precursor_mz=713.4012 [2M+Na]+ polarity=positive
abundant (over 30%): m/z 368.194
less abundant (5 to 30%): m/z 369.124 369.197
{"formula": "C19H27N3O3", "fragments": "368.194 C19H27N3NaO3+", "instrument": "Bruker timsTOF Pro 2", "collision_energy": "40 eV", "ccs": "260.7"}
